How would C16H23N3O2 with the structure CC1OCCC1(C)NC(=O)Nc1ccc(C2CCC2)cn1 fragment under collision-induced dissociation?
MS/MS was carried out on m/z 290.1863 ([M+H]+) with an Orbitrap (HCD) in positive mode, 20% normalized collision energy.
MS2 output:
99.0803 18 C6H11O+
116.1068 11 C6H14NO+
149.1072 18 C9H13N2+
175.0866 39 C10H11N2O+
192.1130 17 C10H14N3O+
290.1863 100 C16H24N3O2+
